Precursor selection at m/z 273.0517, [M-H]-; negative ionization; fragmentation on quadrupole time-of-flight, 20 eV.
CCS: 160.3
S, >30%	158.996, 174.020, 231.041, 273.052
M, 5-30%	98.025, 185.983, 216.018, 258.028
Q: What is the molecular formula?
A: C11H12F2N2O2S
Q: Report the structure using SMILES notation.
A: CSc1c(F)cc(NC(=O)CNC(C)=O)cc1F
